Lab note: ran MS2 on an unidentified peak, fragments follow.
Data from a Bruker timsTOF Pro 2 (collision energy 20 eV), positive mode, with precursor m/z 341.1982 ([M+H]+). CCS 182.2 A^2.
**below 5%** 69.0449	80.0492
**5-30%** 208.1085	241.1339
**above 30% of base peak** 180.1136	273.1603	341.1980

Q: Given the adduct [M+H]+, what is the neutral mass? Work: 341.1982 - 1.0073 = 340.1909 Da.
Exam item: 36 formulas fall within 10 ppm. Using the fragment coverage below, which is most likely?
C14H27F3N4S +0.2 ppm, 90%
C12H24N10S +0.9 ppm, 100%
C19H24N4O2 +2.9 ppm, 100%
C14H25ClN8 +5.4 ppm, 100%
C12H21FN10O +7.5 ppm, 100%
Fragment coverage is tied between C19H24N4O2 and C12H24N10S; the assignment is C19H24N4O2 (+2.9 ppm, RDBE 10).
Assign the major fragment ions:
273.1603 C16H21N2O2+, loss of C3H4N2
241.1339 C15H17N2O+, loss of C4H8N2O
208.1085 C10H14N3O2+, loss of C9H11N
180.1136 C9H14N3O+, loss of C10H11NO
The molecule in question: 2-[(4R)-2-(1H-imidazol-2-yl)-4-methoxypyrrolidin-1-yl]-1-(1,2,3,4-tetrahydroquinolin-1-yl)ethan-1-one (C19H24N4O2), SMILES c1cccc2c1N(C(=O)CN1CC(OC)CC1c1ncc[nH]1)CCC2.
